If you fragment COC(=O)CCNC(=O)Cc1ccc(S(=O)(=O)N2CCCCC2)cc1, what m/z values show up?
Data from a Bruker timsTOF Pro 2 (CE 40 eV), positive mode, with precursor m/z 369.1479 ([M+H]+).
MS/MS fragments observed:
174.1281  1.00;
266.0845  0.82 = C13H16NO3S+;
84.0804  0.67 = C5H10N+;
180.9957  0.61 = C8H5O3S+;
146.0605  0.40 = C9H8NO+;
104.0704  0.21 = C4H10NO2+;
117.0333  0.18 = C8H5O+;
188.0711  0.17 = C11H10NO2+;
133.0282  0.12;
72.0441  0.10 = C3H6NO+;
220.0974  0.09 = C12H14NO3+;
91.0542  0.09 = C7H7+;
238.0896  0.08 = C12H16NO2S+;
118.0659  0.07 = C8H8N+;
268.0803  0.05;
283.1110  0.04 = C13H19N2O3S+;
191.0701  0.04 = C11H11O3+;
182.9906  0.03;
134.0601  0.03 = C8H8NO+;
87.0441  0.03 = C4H7O2+
Collision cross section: 196.6
